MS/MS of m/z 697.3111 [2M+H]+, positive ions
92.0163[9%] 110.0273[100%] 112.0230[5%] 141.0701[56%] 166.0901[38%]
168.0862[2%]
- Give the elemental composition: C18H24N2O3S
- Can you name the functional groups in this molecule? sulfone, urea, benzene ring
- SMILES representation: CC(C)(C)S(=O)(=O)CCNC(=O)NCc1ccc2ccccc2c1
- MS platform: Bruker timsTOF Pro 2
- Collision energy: 60 eV
- Collision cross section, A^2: 250.7
